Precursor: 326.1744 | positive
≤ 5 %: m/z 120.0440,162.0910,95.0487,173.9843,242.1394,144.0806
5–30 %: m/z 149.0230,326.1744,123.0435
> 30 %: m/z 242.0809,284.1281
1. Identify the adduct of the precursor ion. [M+H]+
2. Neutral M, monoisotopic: 325.1678
3. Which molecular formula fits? C20H23NO3
4. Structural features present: amide; benzene ring
5. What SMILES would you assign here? CC(C)c1cccc(C(C)C)c1NC(=O)c1ccc2c(c1)OCO2
6. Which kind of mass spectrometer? Orbitrap ID-X
7. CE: 30% (normalized)
